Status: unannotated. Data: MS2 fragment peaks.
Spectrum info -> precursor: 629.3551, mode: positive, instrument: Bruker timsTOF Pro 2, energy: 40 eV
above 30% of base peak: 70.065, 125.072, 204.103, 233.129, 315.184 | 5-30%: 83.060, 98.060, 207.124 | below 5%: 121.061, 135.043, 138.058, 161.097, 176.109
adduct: [2M+H]+
formula: C17H22N4O2
groups: methoxy, urea, benzene ring, pyrrolidine, pyrazole
smiles: C(NC(=O)N1CCCC1c1ccc(OC)cc1)c1c[nH]nc1C
name: 2-(4-methoxyphenyl)-N-[(3-methyl-1H-pyrazol-4-yl)methyl]pyrrolidine-1-carboxamide
